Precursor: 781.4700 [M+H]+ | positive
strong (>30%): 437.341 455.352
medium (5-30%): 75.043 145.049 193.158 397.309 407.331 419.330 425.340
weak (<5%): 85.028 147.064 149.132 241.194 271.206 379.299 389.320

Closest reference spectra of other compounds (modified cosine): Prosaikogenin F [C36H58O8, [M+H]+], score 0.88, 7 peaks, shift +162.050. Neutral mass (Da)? 780.4660. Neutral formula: C42H68O13. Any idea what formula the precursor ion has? C42H69O13+. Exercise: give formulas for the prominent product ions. 455.352 C30H47O3+, 437.341 C30H45O2+, 419.330 C30H43O+, 407.331 C29H43O+, 75.043 C3H7O2+. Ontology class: Lipids and lipid-like molecules / Prenol lipids. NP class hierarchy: Terpenoids > Triterpenoids > Oleanane triterpenoids. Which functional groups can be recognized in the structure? alcohol; glycoside. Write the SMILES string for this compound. CC1OC(OC2CCC3(C)C(CCC4(C)C3C=CC3=C5CC(C)(C)CCC5(CO)C(O)CC34C)C2(C)CO)C(O)C(OC2OC(CO)C(O)C(O)C2O)C1O. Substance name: saikosaponin B. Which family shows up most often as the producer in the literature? Apiaceae. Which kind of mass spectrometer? Orbitrap ID-X. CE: NCE 20%.
